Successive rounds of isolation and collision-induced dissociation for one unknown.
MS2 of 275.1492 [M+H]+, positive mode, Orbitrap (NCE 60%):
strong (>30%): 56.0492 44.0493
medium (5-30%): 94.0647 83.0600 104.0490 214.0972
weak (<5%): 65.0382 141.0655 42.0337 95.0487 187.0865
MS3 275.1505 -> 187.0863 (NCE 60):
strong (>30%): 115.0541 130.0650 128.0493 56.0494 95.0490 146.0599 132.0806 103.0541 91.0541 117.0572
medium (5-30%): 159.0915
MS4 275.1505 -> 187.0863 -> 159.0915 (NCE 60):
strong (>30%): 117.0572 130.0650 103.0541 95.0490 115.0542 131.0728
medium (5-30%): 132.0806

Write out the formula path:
C14H19N4O2+ -(C3H8N2O)-> C11H11N2O+ -(CO)-> C10H11N2+
{"formula": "C14H18N4O2", "smiles": "n1(C)c(C)c(NC(=O)CNC)c(=O)n1-c1ccccc1"}
